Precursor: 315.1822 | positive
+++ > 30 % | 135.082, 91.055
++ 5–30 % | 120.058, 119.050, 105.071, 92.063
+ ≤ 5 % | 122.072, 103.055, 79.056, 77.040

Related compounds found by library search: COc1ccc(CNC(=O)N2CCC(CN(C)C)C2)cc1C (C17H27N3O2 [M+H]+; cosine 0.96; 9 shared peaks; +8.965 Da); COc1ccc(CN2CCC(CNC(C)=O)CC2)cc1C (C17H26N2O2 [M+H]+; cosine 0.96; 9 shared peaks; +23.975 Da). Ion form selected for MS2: [M+H]+. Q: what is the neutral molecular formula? C17H22N4O2. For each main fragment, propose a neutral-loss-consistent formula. 135.082 C9H11O+; 122.072 C6H8N3+; 119.050 C8H7O+; 105.071 C8H9+; 92.063 C7H8+; 91.055 C7H7+; 79.056 C6H7+; 77.040 C6H5+. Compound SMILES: COc1ccc(CN(C)C(=O)C2CCc3nncn3C2)cc1C. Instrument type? Bruker timsTOF Pro 2. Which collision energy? 60 eV. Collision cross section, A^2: 178.3.
